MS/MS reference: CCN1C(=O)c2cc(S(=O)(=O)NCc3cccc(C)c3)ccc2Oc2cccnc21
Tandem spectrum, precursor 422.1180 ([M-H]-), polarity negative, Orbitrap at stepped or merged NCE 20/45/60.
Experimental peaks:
422.1180:100[C22H20N3O4S-] 64.9698:54[HO2S-] 239.0825:40[C14H11N2O2-] 161.0717:27 63.9620:20[O2S-] 303.0452:11 253.0858:8 133.0402:7[C7H5N2O-] 212.0821:5 376.1339:5 210.0424:4 228.0697:3 93.0340:3[C6H5O-] 196.0760:3 283.0729:3 226.0748:2[C13H10N2O2-] 229.0068:2[C11H5N2O2S-] 257.0931:2
